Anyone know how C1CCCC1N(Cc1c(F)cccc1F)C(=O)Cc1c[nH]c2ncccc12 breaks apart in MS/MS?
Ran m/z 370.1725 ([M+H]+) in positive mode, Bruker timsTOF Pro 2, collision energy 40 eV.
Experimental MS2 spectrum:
Large, >30%: m/z 131.061 / 132.069 / 159.056 / 302.111 / 370.174
Medium, 5-30%: m/z 127.036 / 133.076 / 210.110
